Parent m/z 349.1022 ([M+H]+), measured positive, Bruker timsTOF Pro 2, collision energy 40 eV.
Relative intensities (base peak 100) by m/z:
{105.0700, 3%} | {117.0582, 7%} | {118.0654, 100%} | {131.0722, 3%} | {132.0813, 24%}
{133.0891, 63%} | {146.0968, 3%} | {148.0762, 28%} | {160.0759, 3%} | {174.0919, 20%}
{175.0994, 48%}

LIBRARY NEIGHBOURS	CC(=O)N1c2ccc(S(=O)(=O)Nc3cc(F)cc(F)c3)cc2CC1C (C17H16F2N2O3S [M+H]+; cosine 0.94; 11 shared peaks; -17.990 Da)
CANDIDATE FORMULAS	C11H16F4N2O6 (+1.4 ppm), C17H17FN2O3S (+1.5 ppm), C14H16ClF3N4O (-4.5 ppm); 109 CHNOPSFCl formulas within 10 ppm
FORMULA	C17H17FN2O3S
SMILES	c12ccc(S(=O)(=O)Nc3cccc(F)c3)cc1CC(C)N2C(C)=O
NAME	1-acetyl-N-(3-fluorophenyl)-2-methyl-2,3-dihydro-1H-indole-5-sulfonamide
